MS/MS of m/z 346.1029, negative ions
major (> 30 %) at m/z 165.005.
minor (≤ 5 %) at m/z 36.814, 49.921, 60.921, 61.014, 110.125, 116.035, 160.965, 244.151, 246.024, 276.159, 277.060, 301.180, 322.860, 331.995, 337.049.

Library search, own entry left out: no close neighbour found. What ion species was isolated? [M-H]-. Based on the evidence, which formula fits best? C17H18FN3O2S. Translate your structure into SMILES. C1CN(C(=O)C2CC2)CCN1C(=O)CSc1ccc(C#N)cc1F. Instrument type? Bruker timsTOF Pro 2. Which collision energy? 40 eV. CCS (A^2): 195.5.
